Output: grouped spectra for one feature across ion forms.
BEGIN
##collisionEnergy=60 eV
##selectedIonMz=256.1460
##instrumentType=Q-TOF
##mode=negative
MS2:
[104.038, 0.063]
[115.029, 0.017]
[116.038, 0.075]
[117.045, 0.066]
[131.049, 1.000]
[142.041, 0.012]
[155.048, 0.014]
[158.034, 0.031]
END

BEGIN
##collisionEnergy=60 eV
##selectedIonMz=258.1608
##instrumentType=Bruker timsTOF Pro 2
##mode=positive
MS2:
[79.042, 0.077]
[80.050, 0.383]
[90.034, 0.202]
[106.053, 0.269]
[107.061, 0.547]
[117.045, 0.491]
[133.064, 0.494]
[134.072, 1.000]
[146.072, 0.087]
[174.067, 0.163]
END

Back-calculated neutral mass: 257.1533 from 256.1460 as [M-H]-, 257.1535 from 258.1608 as [M+H]+.
1. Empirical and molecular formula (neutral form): C15H19N3O
2. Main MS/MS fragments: from the [M-H]- precursor, 158.034 C8H4N3O-, 117.045 C7H5N2-, 116.038 C7H4N2-
3. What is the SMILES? O=C(CC1CCCCC1)Nc1ccc2nc[nH]c2c1
